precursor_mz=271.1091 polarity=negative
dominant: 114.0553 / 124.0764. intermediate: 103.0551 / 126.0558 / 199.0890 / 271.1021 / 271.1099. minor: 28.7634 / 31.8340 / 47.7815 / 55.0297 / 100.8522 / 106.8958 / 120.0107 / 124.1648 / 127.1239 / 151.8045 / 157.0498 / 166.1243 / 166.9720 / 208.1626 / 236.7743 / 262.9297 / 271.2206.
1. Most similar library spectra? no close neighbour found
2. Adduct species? [M-H]-
3. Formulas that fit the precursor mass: C15H16N2O3 (+1.0 ppm), C8H22ClN4O2P (-1.9 ppm), C13H13FN6 (-8.1 ppm), C9H21ClN2O5 (+9.1 ppm); 28 CHNOPSFCl formulas within 10 ppm
4. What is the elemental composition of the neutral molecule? C15H16N2O3
5. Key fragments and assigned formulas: 199.0890 C12H11N2O-, 126.0558 C6H8NO2-, 114.0553 C5H8NO2-
6. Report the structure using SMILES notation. O=C(O)C1CCCN1Cc1cc(-c2ccccc2)no1
7. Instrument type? Bruker timsTOF Pro 2
8. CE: 20 eV
9. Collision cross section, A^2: 178.6
